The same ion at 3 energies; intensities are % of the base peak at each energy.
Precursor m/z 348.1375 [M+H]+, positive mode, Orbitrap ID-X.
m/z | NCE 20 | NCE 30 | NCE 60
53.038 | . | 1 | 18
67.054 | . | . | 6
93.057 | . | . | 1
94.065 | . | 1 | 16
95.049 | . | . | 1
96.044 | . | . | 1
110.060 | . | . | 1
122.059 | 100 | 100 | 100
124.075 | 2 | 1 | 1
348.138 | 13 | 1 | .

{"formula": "C17H21N3O3S", "smiles": "COc1ccc(CN2CCC(NS(=O)(=O)c3ccccc3)C2)cn1", "name": "N-{1-[(6-METHOXYPYRIDIN-3-YL)METHYL]PYRROLIDIN-3-YL}BENZENESULFONAMIDE"}
